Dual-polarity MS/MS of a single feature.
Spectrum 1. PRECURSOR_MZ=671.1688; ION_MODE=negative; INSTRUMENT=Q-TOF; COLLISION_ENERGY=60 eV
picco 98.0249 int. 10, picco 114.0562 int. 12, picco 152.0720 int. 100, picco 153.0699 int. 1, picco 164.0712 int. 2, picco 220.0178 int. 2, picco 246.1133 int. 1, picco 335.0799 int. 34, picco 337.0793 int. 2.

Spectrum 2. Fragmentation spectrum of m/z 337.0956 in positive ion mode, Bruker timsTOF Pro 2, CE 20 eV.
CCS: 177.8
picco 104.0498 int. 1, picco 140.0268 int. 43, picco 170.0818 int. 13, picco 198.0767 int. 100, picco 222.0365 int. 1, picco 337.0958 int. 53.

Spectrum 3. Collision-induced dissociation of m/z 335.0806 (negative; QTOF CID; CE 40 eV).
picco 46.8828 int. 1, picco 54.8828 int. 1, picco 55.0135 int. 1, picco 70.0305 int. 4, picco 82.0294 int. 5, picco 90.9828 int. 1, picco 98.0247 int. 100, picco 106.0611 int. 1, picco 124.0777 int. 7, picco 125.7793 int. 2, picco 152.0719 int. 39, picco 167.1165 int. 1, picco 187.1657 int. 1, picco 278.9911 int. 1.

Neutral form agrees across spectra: 336.0880 from 671.1688 as [2M-H]-; 336.0883 from 337.0956 as [M+H]+; 336.0879 from 335.0806 as [M-H]-.
From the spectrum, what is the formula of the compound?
C16H17ClN2O4
Main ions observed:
from the [2M-H]- precursor, 335.0799 C16H16ClN2O4-; 152.0720 C8H10NO2-; 114.0562 C5H8NO2-; 98.0249 C4H4NO2-
What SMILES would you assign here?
O=C(O)C1CCN(C(=O)C2CC(=O)N(c3ccc(Cl)cc3)C2)C1
